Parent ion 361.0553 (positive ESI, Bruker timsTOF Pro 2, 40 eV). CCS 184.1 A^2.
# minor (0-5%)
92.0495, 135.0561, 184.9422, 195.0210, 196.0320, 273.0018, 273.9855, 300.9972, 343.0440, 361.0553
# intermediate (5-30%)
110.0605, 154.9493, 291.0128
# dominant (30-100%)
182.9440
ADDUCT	[M+H]+
FRAGMENTS	343.0440 C17H16BrN2O+; 291.0128 C13H12BrN2O+; 273.0018 C13H10BrN2+; 182.9440 C7H4BrO+; 154.9493 C6H4Br+
NEUTRAL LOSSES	H2O (water) to 343.0440; C4H8O2 (C4H8O2) to 273.0018
FORMULA	C17H17BrN2O2
SMILES	CC(C)C(=O)Nc1cccc(NC(=O)c2ccccc2Br)c1
NAME	2-bromo-N-[3-(2-methylpropanamido)phenyl]benzamide
